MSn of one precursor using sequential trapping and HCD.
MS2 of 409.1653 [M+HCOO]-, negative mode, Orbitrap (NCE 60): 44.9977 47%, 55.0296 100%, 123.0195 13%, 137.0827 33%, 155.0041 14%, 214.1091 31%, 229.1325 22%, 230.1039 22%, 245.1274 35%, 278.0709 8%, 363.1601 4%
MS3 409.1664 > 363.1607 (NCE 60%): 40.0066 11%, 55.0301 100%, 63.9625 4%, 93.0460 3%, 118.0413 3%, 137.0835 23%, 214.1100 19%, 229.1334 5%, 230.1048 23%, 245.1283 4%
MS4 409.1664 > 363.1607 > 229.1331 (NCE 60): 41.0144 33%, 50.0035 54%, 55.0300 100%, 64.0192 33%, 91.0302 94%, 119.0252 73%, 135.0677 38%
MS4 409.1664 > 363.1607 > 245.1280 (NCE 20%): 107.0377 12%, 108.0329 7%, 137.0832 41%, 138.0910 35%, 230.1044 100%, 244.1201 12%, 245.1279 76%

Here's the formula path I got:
C17H25N6O4S- -(CH2O2)-> C16H23N6O2S- -(C4H8NO2S)-> C12H15N5-
Q: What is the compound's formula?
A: C16H24N6O2S
Q: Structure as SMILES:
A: CC(C)c1nnc(CNc2ccc(S(=O)(=O)N3CCCC3)cn2)n1C
